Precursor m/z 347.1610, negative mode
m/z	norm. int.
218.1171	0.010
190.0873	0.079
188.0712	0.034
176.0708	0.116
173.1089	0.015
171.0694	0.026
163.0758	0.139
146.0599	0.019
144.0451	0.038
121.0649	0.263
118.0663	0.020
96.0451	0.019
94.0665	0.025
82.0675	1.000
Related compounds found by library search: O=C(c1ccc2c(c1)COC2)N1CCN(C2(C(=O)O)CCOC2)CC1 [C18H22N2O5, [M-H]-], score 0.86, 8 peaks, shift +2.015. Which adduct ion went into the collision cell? [M-H]-. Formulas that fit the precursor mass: C18H24N2O5 (-0.7 ppm), C12H25N6O4P (+2.3 ppm), C22H24N2S (+6.5 ppm); 54 CHNOPSFCl formulas within 10 ppm. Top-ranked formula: C18H24N2O5. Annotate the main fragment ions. 163.0758 C10H11O2-, 121.0649 C8H9O-, 82.0675 C5H8N-. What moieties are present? carboxylic acid; amide; methoxy; tertiary amine; benzene ring; piperazine. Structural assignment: C1CN(C2(C(=O)O)CCOC2)CCN1C(=O)c1ccc(COC)cc1. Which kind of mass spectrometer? Bruker timsTOF Pro 2. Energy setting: 60 eV. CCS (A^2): 194.8.
